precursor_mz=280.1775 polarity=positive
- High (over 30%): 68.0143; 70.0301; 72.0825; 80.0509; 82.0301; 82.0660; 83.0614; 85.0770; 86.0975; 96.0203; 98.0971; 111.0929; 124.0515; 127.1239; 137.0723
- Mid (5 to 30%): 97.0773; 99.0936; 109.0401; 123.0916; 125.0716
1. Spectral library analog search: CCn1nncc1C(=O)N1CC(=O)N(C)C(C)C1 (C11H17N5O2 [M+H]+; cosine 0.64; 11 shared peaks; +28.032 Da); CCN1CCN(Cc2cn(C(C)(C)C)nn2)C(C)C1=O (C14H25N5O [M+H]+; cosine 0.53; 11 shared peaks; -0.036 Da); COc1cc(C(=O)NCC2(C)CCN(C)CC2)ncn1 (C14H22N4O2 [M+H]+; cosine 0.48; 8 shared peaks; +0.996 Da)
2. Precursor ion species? [M+H]+
3. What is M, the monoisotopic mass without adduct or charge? 279.1695
4. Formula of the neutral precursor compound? C13H21N5O2
5. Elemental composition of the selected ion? C13H22N5O2+
6. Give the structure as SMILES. CCCN1CCCN(C(=O)c2cnnn2CC)CC1=O
7. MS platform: Bruker timsTOF Pro 2
8. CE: 60 eV
9. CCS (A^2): 165.6
